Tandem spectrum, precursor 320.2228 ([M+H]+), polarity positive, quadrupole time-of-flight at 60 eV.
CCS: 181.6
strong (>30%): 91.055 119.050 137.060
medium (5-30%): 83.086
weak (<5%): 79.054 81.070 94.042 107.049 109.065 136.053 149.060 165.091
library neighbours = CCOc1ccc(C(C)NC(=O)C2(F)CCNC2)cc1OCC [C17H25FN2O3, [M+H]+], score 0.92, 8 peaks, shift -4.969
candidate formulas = C19H29NO3 (+2.4 ppm), C17H26FN5 (-5.3 ppm), C13H30N5O2P (+5.7 ppm), C14H27F2N5O (-8.9 ppm); 10 CHNOPSFCl formulas within 10 ppm
formula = C19H29NO3
smiles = C(Cc1ccc(OCC)c(OCC)c1)NC(=O)C1CCCCC1
